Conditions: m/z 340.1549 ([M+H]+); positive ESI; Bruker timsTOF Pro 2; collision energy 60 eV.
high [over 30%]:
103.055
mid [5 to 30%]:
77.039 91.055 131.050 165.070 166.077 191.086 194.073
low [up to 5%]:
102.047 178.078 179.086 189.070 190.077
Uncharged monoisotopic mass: 339.1471
Calculated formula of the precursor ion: C20H22NO4+
Fragment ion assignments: 103.055 C8H7+; 91.055 C7H7+; 77.039 C6H5+
Indicative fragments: 91.055 = benzyl/tropylium, 77.039 = phenyl
Determine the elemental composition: C20H21NO4
What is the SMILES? c1(CCc2ccccc2C(=O)N2CCOC(C(=O)O)C2)ccccc1
